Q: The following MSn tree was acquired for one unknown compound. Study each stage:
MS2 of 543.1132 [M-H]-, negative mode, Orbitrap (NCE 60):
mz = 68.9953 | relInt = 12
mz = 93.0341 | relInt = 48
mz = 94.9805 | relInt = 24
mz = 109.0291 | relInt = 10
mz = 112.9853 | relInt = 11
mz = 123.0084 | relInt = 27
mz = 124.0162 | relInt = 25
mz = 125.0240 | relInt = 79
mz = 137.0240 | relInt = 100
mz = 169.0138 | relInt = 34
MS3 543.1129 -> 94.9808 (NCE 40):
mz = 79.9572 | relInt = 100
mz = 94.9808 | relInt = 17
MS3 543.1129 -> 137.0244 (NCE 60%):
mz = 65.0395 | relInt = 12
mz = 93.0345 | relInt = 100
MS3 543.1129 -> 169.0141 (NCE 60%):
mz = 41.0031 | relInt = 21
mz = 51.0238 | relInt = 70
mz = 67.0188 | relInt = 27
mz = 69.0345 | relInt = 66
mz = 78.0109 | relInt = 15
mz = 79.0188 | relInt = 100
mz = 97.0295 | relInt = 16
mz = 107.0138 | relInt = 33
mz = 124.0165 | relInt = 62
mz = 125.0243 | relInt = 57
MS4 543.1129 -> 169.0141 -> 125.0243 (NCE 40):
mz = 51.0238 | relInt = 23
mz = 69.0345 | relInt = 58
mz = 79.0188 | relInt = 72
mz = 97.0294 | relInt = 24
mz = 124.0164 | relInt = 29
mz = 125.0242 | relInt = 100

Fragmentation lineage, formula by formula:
C26H23O13- -(C19H18O10)-> C7H5O3-
C26H23O13- -(C19H18O8)-> C7H5O5- -(CO2)-> C6H5O3-
formula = C26H24O13
class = Organooxygen compounds / Carbohydrates and carbohydrate conjugates
name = hyemaloside B
smiles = O=C(OCC1OC(Oc2ccc(O)cc2)C(OC(=O)c2cc(O)c(O)c(O)c2)C(O)C1O)c1ccc(O)cc1
